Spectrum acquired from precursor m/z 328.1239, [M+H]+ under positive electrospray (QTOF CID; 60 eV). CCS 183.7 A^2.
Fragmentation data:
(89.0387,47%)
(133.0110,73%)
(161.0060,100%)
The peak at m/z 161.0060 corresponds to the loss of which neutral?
C7H13N5
From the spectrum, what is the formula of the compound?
C16H17N5OS
Functional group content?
amide, tertiary amine, benzene ring, piperazine, thiophene
Translate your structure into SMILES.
O=C(c1cc2ccccc2s1)N1CCN(Cc2nc[nH]n2)CC1
